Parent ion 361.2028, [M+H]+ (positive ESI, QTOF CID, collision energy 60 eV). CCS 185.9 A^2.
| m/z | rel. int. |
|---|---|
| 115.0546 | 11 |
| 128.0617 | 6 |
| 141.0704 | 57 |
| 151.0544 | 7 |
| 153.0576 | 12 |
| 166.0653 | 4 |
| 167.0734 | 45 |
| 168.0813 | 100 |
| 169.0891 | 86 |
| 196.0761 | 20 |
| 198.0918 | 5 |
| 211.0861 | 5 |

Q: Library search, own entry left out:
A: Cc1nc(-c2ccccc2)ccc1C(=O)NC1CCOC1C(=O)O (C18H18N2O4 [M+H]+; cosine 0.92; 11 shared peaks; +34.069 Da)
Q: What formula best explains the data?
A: C22H24N4O
Q: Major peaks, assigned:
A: 169.0891 C12H11N+; 168.0813 C12H10N+; 167.0734 C12H9N+
Q: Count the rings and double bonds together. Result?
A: 13
Q: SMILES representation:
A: Cc1nc(-c2ccccc2)ccc1C(=O)N1CCCC1c1c(C)n[nH]c1C
